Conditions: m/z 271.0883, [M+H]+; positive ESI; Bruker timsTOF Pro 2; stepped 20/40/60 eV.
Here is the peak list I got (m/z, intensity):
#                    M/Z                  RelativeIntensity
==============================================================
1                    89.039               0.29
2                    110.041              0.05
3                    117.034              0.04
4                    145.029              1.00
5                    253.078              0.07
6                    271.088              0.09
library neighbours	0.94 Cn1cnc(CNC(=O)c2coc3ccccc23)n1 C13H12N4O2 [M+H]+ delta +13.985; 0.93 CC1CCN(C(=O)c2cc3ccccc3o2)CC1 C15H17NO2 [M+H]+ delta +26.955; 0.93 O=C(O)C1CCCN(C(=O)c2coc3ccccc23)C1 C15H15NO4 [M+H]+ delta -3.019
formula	C15H11FN2O2
fragments	253.078 C15H10FN2O+, 145.029 C9H5O2+, 110.041 C6H5FN+
smiles	O=C(NCc1ncccc1F)c1coc2ccccc12
